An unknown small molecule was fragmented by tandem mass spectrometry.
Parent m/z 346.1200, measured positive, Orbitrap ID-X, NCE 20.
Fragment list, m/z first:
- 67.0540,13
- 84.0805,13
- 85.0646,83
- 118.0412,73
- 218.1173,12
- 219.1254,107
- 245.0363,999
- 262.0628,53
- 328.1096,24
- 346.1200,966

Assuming [M+H]+, subtracting the adduct gives 346.1200 - 1.0073 = 345.1127 Da for the neutral.
Accurate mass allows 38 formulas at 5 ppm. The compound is C19H20ClNO3 (-1.3 ppm, 10 rings plus double bonds).
Diagnostic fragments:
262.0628 C14H13ClNO2+, loss of C5H8O
245.0363 C14H10ClO2+, loss of C5H11NO
219.1254 C13H17NO2+, loss of C6H4ClO
85.0646 C5H9O+, loss of C14H12ClNO2
Observed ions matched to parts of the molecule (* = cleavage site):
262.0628 *NC(=O)c1ccc(COc2ccc(Cl)cc2)cc1
245.0363 *C(=O)c1ccc(COc2ccc(Cl)cc2)cc1
219.1254 *Cc1ccc(C(=O)NCC2CCCO2)cc1
85.0646 *CC1CCCO1
Hence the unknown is O=C(NCC1CCCO1)c1ccc(COc2ccc(Cl)cc2)cc1, corresponding to C19H20ClNO3.
Similar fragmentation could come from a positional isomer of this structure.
